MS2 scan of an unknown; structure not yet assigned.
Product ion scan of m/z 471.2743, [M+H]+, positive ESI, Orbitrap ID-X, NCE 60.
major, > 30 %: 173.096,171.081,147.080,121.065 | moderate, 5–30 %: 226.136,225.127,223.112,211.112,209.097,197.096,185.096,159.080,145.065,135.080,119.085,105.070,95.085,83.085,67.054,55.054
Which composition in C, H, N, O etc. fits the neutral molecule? C28H38O6
Structure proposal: CC12C=CC(=O)C=C1CCC1C2C(O)CC2(C)C1CC1OC(C3CCCCC3)OC12C(=O)CO
What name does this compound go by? Desisobutyrylciclesonide
